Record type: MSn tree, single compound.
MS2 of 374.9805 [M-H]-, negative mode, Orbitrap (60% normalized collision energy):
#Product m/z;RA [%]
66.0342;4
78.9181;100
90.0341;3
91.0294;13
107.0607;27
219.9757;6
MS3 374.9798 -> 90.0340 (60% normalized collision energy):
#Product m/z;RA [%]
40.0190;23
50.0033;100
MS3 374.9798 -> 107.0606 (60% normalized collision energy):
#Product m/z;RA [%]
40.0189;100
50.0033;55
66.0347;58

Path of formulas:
C16H12BrN2O2S- -(C10H8BrNO2S)-> C6H4N-
C16H12BrN2O2S- -(C10H5BrO2S)-> C6H7N2-
formula	C16H13BrN2O2S
smiles	Cc1cccc(NS(=O)(=O)c2ccc(Br)c3ccccc23)n1
